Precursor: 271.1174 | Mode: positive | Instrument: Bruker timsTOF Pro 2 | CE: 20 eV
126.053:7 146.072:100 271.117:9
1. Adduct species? [M+H]+
2. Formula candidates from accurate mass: C7H19N4O5P (+3.0 ppm), C12H13F3N4 (+3.3 ppm), C14H19FO2S (+4.2 ppm); 24 CHNOPSFCl formulas within 10 ppm
3. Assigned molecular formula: C12H13F3N4
4. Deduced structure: FC(F)(F)CCNCc1nncn1-c1ccccc1
